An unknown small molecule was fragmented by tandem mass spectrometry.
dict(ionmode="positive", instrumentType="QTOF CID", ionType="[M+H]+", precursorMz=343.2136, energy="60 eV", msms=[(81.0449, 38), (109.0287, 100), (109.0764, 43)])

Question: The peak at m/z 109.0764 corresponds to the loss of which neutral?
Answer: C13H18N2O2
Question: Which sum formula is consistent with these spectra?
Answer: C19H26N4O2
Question: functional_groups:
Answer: amide; secondary amine; piperidine; furan; imidazole
Question: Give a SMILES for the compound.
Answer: CCn1ccnc1CN(C(=O)c1ccoc1C)C1CC12CCNCC2
